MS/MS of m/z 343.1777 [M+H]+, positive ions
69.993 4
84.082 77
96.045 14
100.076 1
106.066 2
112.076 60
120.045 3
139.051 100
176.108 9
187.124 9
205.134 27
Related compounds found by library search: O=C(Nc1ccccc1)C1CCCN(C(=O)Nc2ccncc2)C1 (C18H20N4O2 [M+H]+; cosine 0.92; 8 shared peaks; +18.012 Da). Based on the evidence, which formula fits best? C18H22N4O3. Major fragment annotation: 139.051 C6H7N2O2+, 112.076 C6H10NO+, 84.082 C5H10N+. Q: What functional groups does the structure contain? amide, urea, benzene ring, piperidine. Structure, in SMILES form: Cc1nc(NC(=O)N2CCCC(C(=O)Nc3ccccc3)C2)oc1C. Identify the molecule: N1-(4,5-dimethyl-1,3-oxazol-2-yl)-N3-phenylpiperidine-1,3-dicarboxamide. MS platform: Bruker timsTOF Pro 2. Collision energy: 40 eV.
